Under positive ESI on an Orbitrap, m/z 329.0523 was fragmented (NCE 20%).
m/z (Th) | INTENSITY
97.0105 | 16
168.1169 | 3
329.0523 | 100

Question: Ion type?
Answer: [M+H]+
Question: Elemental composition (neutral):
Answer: C15H12N4OS2
Question: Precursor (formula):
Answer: C15H13N4OS2+
Question: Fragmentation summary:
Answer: 97.0105 C5H5S+
Question: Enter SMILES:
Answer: COc1ccc(-c2nnc3sc(Cc4cccs4)nn23)cc1
